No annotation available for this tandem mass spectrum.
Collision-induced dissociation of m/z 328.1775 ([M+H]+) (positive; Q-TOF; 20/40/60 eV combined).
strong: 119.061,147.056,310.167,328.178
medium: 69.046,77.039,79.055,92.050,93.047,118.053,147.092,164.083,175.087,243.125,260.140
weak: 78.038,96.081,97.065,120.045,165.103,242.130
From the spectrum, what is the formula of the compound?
C17H21N5O2
Structure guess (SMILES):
C(C1CC(O)C(NC(=O)c2cnc(C3CC3)nc2)C1)n1cccn1
Proper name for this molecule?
rac-2-cyclopropyl-N-[(1R,2R)-2-hydroxy-4-[(1H-pyrazol-1-yl)methyl]cyclopentyl]pyrimidine-5-carboxamide
